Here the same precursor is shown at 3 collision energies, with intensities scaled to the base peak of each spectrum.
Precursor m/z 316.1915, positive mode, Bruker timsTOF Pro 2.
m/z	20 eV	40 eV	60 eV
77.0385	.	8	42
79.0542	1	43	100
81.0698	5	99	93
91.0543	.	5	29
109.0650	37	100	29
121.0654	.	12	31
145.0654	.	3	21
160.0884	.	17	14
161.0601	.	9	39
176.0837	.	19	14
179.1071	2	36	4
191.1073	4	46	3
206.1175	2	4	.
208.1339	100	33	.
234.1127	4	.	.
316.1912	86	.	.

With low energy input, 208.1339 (C12H18NO2+) is the prominent product ion; with high energy input, 79.0542 (C6H7+) is.
Ion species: [M+H]+
Fragmentation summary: 208.1339 C12H18NO2+; 191.1073 C12H15O2+; 179.1071 C11H15O2+; 176.0837 C11H12O2+; 161.0601 C10H9O2+; 160.0884 C11H12O+; 145.0654 C10H9O+; 121.0654 C8H9O+
Suggest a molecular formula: C19H25NO3
What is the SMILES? C12CCCC1C2C(=O)N1CCC(c2cc(OC)cc(OC)c2)C1
Can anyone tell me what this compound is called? 1-{bicyclo[3.1.0]hexane-6-carbonyl}-3-(3,5-dimethoxyphenyl)pyrrolidine
